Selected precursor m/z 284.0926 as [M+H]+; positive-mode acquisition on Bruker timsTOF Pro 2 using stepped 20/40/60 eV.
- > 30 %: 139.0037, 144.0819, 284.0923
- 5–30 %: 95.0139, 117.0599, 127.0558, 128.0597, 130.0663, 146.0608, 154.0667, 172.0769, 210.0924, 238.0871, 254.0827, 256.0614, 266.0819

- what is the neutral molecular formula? C16H13NO4
- Which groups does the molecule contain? carboxylic acid, amide, benzene ring, furan
- Assigned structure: c12ccccc1C1(CC1)CN2C(=O)c1ccc(C(=O)O)o1
